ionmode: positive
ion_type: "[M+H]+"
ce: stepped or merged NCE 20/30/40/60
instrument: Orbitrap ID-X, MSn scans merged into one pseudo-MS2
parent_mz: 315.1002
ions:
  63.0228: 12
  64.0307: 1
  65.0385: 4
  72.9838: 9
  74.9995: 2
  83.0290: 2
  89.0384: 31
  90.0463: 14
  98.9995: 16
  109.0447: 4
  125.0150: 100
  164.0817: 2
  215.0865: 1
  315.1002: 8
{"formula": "C16H15ClN4O", "fragments": "125.0150 C7H6Cl+; 90.0463 C7H6+; 89.0384 C7H5+", "smiles": "c1ccc(CNC(=O)c2cc(CC)n3nccc3n2)c(Cl)c1"}
